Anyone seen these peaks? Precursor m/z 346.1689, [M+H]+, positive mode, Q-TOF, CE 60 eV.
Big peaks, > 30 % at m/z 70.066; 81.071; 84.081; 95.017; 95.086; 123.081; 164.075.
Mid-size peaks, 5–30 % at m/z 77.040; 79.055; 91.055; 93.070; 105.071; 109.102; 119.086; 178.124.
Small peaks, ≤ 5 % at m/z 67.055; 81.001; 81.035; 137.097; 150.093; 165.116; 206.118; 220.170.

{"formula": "C16H27NO5S", "fragments": "164.075 C6H14NO2S+; 123.081 C8H11O+; 95.086 C7H11+; 84.081 C5H10N+; 81.071 C6H9+", "smiles": "CS(=O)(=O)CC1CCCN1C(=O)CC1(CC(=O)O)CCCCC1"}
